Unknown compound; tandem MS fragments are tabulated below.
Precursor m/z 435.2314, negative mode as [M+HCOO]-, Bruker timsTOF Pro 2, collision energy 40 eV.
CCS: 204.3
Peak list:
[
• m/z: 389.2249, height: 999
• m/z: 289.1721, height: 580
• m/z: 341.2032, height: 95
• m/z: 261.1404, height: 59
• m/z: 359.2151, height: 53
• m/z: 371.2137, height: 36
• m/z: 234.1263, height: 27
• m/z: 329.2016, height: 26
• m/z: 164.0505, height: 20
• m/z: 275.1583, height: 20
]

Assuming [M+HCOO]-, what neutral mass results? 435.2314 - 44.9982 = 390.2332 Da.
47 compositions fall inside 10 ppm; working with C22H31FN2O3 (+3.4 ppm; RDBE 8).
Working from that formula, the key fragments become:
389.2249 C22H30FN2O3-, loss of formic acid from the adduct (CH2O2)
371.2137 C22H28FN2O2-, loss of CH4O3
359.2151 C21H28FN2O2-, loss of C2H4O3
341.2032 C21H26FN2O-, loss of C2H6O4
289.1721 C17H22FN2O-, loss of C6H10O4
261.1404 C15H18FN2O-, loss of C8H14O4
Which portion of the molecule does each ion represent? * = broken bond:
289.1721 *CCN(C*)CC(=O)NC(c1ccc(F)cc1)C1CCCC1
ID: O=C(CN1CCOC2(CCOCC2)C1)NC(c1ccc(F)cc1)C1CCCC1  FORMULA: C22H31FN2O3
Stereoisomers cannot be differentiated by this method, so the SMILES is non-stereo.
